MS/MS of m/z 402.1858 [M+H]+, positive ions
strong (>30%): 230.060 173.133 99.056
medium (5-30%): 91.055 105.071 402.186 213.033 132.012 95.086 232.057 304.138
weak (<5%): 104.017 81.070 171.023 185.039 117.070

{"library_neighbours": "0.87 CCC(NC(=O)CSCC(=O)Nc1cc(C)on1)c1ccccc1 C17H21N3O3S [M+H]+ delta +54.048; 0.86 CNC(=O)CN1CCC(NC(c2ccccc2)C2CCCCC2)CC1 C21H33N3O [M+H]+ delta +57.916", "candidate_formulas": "C21H27N3O3S (+3.0 ppm), C17H31F3NO2PS (+5.0 ppm), C15H30Cl2FN5O2 (+6.1 ppm); 96 CHNOPSFCl formulas within 10 ppm", "formula": "C21H27N3O3S", "fragments": "173.133 C13H17+; 99.056 C4H7N2O+; 91.055 C7H7+", "diagnostic_ions": "91.055 = benzyl/tropylium", "smiles": "c1(C)cc(NC(=O)CSCC(=O)NC(c2ccccc2)C2CCCCC2)no1", "instrument": "Bruker timsTOF Pro 2", "collision_energy": "20 eV", "ccs": "197.2"}
